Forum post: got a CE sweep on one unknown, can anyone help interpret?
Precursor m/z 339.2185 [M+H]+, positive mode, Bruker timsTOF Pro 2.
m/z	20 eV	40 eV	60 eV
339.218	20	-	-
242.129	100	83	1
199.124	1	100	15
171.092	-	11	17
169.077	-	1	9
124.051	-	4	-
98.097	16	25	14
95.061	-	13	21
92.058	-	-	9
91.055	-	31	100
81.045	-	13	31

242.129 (C14H16N3O+) rules the low-energy spectrum, and 91.055 (C7H7+) rules the high-energy one.
- Which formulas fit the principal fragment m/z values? 242.129 C14H16N3O+, 199.124 C13H15N2+, 98.097 C6H12N+, 95.061 C5H7N2+, 91.055 C7H7+, 81.045 C4H5N2+
- Molecular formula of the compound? C20H26N4O
- Title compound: N-{[1-(3-phenylpropyl)-1H-imidazol-2-yl]methyl}-2-azabicyclo[2.2.1]heptane-2-carboxamide
- What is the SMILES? O=C(NCc1nccn1CCCc1ccccc1)N1CC2CCC1C2
